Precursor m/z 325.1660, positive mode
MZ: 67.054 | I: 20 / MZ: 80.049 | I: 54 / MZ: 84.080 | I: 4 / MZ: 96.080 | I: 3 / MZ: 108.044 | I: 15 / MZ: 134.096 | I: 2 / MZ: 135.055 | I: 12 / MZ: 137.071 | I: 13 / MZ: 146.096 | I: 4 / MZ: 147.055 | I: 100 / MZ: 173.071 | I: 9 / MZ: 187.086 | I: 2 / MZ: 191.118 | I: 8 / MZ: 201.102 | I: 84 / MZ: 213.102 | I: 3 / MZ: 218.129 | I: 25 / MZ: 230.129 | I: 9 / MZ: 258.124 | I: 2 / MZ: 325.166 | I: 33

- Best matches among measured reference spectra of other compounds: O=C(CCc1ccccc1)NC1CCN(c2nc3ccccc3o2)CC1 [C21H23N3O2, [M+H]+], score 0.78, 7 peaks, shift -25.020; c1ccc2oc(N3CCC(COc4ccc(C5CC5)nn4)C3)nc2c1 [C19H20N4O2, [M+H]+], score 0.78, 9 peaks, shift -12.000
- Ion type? [M+H]+
- Neutral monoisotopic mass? 324.1586
- Molecular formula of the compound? C18H20N4O2
- Product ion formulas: 201.102 C12H13N2O+, 147.055 C8H7N2O+, 80.049 C5H6N+
- Give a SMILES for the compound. O=C(Cn1cccc1)NCC1CCCN1c1nc2ccccc2o1
- Instrument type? Orbitrap ID-X
- CE: 45% (normalized)
